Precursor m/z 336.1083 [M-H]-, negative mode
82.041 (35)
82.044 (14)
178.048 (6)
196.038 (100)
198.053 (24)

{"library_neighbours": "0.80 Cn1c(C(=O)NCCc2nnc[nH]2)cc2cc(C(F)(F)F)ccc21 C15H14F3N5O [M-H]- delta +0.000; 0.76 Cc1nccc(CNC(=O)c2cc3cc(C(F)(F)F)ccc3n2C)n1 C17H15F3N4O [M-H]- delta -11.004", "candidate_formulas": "C7H16ClF4N9 (+0.7 ppm), C15H14F3N5O (+1.6 ppm), C15H17F2N5S (-5.0 ppm), C9H19ClF3N5O3 (+8.1 ppm); 59 CHNOPSFCl formulas within 10 ppm", "formula": "C15H14F3N5O", "precursor_ion": "C15H13F3N5O-", "groups": "amide; benzene ring; indole; trifluoromethyl", "smiles": "c1(C(F)(F)F)ccc2c(c1)cc(C(=O)NCc1n[nH]c(C)n1)n2C", "instrument": "Bruker timsTOF Pro 2", "collision_energy": "60 eV", "ccs": "178.2"}
